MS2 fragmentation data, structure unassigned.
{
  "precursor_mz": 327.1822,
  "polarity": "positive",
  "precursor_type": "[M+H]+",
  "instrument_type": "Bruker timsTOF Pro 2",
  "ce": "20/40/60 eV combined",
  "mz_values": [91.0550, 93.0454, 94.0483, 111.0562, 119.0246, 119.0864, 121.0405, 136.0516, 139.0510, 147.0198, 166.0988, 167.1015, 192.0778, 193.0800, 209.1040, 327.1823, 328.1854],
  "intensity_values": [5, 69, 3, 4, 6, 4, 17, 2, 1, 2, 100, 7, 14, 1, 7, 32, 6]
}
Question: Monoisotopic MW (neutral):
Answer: 326.1743
Question: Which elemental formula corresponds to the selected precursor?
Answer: C18H23N4O2+
Question: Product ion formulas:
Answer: 209.1040 C9H13N4O2+; 192.0778 C9H10N3O2+; 166.0988 C8H12N3O+; 121.0405 C6H5N2O+; 93.0454 C5H5N2+
Question: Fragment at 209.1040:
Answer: C9H13N4O2+
Question: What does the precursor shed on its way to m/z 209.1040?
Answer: C9H10
Question: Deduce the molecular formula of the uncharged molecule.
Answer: C18H22N4O2
Question: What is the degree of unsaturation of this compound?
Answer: 10
Question: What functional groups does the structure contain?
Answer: amide; urea; benzene ring; pyridine
Question: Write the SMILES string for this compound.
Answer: CN(C)C(=O)c1cc(NC(=O)NC(C)(C)c2ccccc2)ccn1
Question: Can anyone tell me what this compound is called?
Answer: N,N-dimethyl-4-{[(2-phenylpropan-2-yl)carbamoyl]amino}pyridine-2-carboxamide
